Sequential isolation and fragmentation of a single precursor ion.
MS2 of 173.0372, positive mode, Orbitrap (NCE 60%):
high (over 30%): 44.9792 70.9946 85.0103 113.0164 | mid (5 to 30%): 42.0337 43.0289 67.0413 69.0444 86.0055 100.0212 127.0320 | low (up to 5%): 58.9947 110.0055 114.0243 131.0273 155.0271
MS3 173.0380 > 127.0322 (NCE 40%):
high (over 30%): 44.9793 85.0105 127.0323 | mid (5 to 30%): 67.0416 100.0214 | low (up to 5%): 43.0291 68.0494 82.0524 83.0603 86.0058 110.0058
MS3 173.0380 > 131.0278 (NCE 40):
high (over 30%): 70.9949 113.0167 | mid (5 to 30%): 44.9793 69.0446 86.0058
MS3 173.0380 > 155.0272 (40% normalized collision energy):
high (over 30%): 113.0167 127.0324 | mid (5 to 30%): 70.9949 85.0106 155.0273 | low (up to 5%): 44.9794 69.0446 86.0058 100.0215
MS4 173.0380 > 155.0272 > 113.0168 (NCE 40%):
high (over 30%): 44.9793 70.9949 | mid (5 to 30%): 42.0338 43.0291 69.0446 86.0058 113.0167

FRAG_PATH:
C6H9N2O2S+ -(CH2O2)-> C5H7N2S+
C6H9N2O2S+ -(C2H2O)-> C4H7N2OS+
C6H9N2O2S+ -(H2O)-> C6H7N2OS+ -(C2H2O)-> C4H5N2S+
- Which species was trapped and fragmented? [M+H]+
- Molecular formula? C6H8N2O2S
- Give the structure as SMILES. Nc1nc(CCC(=O)O)cs1
